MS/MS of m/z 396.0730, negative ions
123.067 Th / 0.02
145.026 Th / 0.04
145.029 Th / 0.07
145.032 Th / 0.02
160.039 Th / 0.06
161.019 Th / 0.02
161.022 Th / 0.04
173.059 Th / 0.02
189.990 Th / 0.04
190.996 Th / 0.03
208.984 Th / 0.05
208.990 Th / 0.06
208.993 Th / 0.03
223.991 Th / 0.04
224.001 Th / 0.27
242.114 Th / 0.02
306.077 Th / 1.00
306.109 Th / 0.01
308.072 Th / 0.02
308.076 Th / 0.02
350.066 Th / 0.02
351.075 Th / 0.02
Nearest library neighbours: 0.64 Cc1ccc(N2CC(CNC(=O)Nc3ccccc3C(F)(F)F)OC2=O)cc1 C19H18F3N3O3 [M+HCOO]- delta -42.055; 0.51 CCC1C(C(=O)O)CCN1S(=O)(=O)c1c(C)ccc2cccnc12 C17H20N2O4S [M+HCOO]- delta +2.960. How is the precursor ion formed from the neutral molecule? [M+HCOO]-. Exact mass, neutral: 351.0752. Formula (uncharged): C14H16F3NO4S. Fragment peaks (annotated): 306.077 C13H15F3NO2S-; 189.990 C7H4F2O2S-; 145.026 C7H4F3-. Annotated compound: 3-{1-[3-(trifluoromethyl)benzenesulfonyl]pyrrolidin-2-yl}propanoic acid. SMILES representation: O=C(O)CCC1CCCN1S(=O)(=O)c1cccc(C(F)(F)F)c1. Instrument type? Bruker timsTOF Pro 2. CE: 40 eV. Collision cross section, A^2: 179.9.
